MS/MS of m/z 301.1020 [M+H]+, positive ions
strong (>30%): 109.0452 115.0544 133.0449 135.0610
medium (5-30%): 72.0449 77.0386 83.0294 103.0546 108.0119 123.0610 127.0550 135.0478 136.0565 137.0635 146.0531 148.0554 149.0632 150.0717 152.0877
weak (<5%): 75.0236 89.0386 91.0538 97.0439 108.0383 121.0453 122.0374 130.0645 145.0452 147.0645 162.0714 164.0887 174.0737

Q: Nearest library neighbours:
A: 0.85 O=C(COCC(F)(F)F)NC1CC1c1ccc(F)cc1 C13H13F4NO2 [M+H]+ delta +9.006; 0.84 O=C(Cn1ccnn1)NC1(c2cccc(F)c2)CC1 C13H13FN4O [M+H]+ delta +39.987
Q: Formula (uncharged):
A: C13H17FN2O3S
Q: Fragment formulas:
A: 133.0449 C9H6F+; 115.0544 C9H7+; 109.0452 C7H6F+
Q: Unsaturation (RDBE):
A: 6
Q: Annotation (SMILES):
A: O=S(=O)(CC(=O)NC1CC1c1cccc(F)c1)N(C)C
Q: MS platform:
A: Bruker timsTOF Pro 2
Q: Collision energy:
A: 60 eV
Q: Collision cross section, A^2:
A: 165.1
